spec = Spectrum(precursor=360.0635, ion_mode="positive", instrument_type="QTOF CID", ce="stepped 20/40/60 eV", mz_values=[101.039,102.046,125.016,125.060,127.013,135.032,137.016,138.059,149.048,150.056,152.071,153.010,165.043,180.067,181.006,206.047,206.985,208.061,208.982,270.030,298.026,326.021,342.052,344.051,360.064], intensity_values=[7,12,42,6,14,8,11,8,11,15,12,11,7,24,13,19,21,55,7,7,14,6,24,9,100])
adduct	[M+H-CH3OH]+
neutral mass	391.0823
precursor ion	C18H15ClNO5+
fragments	342.052 C18H13ClNO4+; 208.061 C10H10NO4+; 206.047 C10H8NO4+; 180.067 C9H10NO3+; 125.016 C7H6Cl+
neutral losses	H2O (water) to 342.052
formula	C19H18ClNO6
rdbe	11
smiles	COC(=O)c1cc(OC)c(OC)cc1NC(=O)C1Cc2cc(Cl)ccc2O1
